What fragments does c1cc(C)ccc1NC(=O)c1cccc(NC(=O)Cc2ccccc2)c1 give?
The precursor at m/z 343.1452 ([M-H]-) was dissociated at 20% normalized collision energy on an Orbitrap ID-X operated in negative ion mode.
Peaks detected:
over 30%: 343.1444 [C22H19N2O2-]
5 to 30%: 225.1025 [C14H13N2O-] 251.0817 [C15H11N2O2-]
